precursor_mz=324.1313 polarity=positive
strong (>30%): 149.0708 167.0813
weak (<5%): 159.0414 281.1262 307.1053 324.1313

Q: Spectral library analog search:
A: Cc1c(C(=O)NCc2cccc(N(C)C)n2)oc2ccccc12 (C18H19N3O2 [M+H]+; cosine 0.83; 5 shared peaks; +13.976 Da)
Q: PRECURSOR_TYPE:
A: [M+H]+
Q: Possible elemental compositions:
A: C16H16F3N3O (-1.6 ppm), C13H17N5O5 (+3.3 ppm), C11H14FN9O2 (-4.4 ppm); 19 CHNOPSFCl formulas within 5 ppm
Q: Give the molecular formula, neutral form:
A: C16H16F3N3O
Q: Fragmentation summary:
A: 159.0414 C8H6F3+, 149.0708 C8H9N2O+
Q: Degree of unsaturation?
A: 9
Q: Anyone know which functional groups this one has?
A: amide; benzene ring; pyrazole; trifluoromethyl
Q: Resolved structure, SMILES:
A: O=C(NCc1cccc(C(F)(F)F)c1)c1cc2n(n1)CCCC2
Q: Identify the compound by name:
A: N-{[3-(TRIFLUOROMETHYL)PHENYL]METHYL}-4H,5H,6H,7H-PYRAZOLO[1,5-A]PYRIDINE-2-CARBOXAMIDE
Q: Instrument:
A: Orbitrap ID-X
Q: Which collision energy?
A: NCE 30%
